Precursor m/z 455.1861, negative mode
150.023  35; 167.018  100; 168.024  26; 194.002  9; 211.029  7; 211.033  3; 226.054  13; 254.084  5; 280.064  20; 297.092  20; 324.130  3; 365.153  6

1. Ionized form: [M+HCOO]-
2. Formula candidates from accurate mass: C20H30N2O5S (+0.9 ppm), C12H30Cl2F2N8O (-2.1 ppm), C26H25F3O (+5.2 ppm), C12H29ClF2N6O5 (+5.6 ppm), C16H32ClN4O4P (+7.1 ppm); 116 CHNOPSFCl formulas within 10 ppm
3. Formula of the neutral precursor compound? C20H30N2O5S
4. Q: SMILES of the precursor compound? CC1(CO)CCCC1NC(=O)CCc1ccc(S(=O)(=O)N2CCOCC2)cc1
5. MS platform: Bruker timsTOF Pro 2
6. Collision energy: 60 eV
7. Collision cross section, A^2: 200.3
